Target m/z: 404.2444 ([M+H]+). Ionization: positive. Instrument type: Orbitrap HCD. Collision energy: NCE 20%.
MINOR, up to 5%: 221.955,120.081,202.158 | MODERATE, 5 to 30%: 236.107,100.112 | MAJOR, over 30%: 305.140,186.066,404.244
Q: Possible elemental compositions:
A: C24H29N5O (-0.2 ppm), C16H31ClFN9 (-0.9 ppm), C22H34N3O2P (-4.3 ppm), C12H33N7O8 (-4.8 ppm); 24 CHNOPSFCl formulas within 5 ppm
Q: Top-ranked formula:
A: C24H29N5O
Q: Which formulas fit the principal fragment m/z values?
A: 305.140 C18H17N4O+, 236.107 C16H14NO+, 186.066 C10H8N3O+, 100.112 C6H14N+
Q: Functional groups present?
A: amide, tertiary amine, benzene ring, piperidine
Q: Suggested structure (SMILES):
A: CC1CCN(C(CNC(=O)c2ccccc2Cn2cncn2)c2ccccc2)CC1
